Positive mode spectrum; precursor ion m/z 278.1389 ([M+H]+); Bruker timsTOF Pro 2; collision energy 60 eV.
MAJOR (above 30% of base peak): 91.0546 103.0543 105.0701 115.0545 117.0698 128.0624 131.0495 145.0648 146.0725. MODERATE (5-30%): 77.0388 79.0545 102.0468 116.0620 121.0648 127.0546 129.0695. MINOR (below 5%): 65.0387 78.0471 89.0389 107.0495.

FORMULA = C15H19NO4
SMILES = COC(=O)CNC(=O)C1(c2ccc(C)c(OC)c2)CC1
